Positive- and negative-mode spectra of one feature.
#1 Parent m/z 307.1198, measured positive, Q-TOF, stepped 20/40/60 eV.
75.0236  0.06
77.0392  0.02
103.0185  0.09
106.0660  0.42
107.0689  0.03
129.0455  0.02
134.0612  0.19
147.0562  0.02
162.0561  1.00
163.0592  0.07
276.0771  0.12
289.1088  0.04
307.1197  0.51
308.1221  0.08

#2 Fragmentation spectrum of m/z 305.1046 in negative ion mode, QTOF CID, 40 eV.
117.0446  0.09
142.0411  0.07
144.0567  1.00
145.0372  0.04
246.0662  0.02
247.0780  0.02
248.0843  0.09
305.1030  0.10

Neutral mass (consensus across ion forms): 306.1125 from 307.1198 as [M+H]+, 306.1119 from 305.1046 as [M-H]-
1. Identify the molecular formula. C17H14N4O2
2. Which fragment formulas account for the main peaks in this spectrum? from the [M-H]- precursor, 248.0843 C15H10N3O-; 144.0567 C8H6N3-; 142.0411 C8H4N3-; 117.0446 C7H5N2-
3. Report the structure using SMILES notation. c1ccc2ncc(NC(=O)c3cccc(C(=O)NC)c3)nc2c1
